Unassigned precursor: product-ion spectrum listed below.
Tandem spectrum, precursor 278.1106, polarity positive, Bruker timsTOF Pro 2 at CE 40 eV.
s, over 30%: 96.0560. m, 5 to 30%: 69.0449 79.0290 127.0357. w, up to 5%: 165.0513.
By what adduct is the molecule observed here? [M+H]+
Exercise: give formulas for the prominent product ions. 127.0357 C7H5F2+, 96.0560 C4H6N3+, 79.0290 C4H3N2+
Annotate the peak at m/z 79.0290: C4H3N2+
Which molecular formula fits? C14H13F2N3O
What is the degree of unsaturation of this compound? 9
What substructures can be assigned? amide, benzene ring, aryl fluoride
Propose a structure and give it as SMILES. O=C(CCCc1ccc(F)c(F)c1)Nc1cnccn1
Name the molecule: 4-(3,4-difluorophenyl)-N-(pyrazin-2-yl)butanamide
